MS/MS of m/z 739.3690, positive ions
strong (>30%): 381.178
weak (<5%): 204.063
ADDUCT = [2M+Na]+
FORMULA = C20H26N2O4
FRAGMENTS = 381.178 C20H26N2NaO4+
RDBE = 9
SMILES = COCC(NC(=O)N1CCC(c2ccc(O)cc2)CC1)c1ccc(C)o1
INSTRUMENT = Bruker timsTOF Pro 2
COLLISION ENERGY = stepped 20/40/60 eV
CCS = 283.0
